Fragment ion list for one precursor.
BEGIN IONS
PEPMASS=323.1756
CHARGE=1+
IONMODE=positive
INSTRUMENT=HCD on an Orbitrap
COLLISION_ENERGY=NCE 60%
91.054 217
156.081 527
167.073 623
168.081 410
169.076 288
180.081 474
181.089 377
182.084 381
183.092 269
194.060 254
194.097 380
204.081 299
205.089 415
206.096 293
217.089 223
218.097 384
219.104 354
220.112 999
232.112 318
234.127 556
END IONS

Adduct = [M+H]+
Formula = C20H22N2O2
Np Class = Alkaloids; Tryptophan alkaloids; Corynanthe type
Name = Strictamine
Smiles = CC=C1CN2CCC34C(=Nc5ccccc53)C2CC1C4C(=O)OC
Reported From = Vinca minor, Rhazya stricta, among others
